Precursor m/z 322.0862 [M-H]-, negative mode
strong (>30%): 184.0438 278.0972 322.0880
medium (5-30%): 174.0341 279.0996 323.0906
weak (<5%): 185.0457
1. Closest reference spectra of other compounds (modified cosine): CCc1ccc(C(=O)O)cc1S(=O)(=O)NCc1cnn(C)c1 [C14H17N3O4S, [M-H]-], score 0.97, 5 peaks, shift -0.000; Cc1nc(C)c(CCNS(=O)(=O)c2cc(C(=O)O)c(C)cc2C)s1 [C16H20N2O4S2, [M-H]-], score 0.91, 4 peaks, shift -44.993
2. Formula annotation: C14H17N3O4S
3. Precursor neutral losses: CO2 (carbon dioxide) to 278.0972
4. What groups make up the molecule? carboxylic acid, sulfonamide, benzene ring, pyrazole
5. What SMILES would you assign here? c1(C(=O)O)cc(C)c(C)c(S(=O)(=O)NCc2cnn(C)c2)c1
6. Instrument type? Bruker timsTOF Pro 2
7. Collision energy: 20 eV
8. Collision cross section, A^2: 172.4
